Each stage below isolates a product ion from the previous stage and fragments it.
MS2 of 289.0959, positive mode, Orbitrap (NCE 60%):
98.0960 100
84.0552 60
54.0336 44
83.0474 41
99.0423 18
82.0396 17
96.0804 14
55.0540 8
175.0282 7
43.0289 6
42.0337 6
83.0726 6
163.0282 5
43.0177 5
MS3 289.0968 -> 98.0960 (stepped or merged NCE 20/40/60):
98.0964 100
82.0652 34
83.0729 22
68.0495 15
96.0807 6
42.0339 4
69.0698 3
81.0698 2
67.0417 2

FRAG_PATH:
C10H17N4O4S+ -(C4H5N3O4S)-> C6H12N+
1. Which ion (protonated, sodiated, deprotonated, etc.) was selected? [M+H]+
2. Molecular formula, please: C10H16N4O4S
3. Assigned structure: Cn1nncc1S(=O)(=O)N1CCC(C)(C)C1C(=O)O
